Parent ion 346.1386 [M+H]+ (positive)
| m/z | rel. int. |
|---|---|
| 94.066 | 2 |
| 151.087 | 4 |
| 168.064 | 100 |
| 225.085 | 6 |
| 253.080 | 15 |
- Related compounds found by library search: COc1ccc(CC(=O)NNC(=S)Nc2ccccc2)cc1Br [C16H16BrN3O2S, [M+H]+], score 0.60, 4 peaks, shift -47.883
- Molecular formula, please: C15H18F3N3O3
- What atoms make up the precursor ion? C15H19F3N3O3+
- Major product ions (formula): 253.080 C9H12F3N2O3+, 225.085 C8H12F3N2O2+, 168.064 C6H9F3NO+
- Predicted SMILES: O=C(CNC(=O)C1COCCN1CC(F)(F)F)Nc1ccccc1
- Instrument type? Bruker timsTOF Pro 2
- Collision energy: 20 eV
- CCS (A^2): 176.1
